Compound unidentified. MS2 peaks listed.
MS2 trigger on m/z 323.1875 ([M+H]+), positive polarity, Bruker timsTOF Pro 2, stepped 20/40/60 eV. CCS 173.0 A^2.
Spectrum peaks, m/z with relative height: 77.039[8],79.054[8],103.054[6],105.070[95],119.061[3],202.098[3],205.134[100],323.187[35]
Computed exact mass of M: 322.1794. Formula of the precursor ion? C19H23N4O+. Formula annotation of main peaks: 205.134 C12H17N2O+, 105.070 C8H9+, 79.054 C6H7+. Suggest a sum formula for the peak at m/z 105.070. C8H9+. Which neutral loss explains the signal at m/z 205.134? C7H6N2. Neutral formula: C19H22N4O. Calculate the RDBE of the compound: 11. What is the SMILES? Cc1cccc(CNC(=O)NCCCn2cnc3ccccc32)c1.
